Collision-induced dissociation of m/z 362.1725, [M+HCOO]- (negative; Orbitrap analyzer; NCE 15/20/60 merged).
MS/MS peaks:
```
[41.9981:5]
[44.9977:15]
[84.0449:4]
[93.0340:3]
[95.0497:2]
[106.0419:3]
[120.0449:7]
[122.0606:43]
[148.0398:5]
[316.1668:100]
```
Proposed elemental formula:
C17H23N3O3
Compound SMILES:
O=C(NCc1cccc(O)c1)NC1CCN(C(=O)C2CC2)CC1
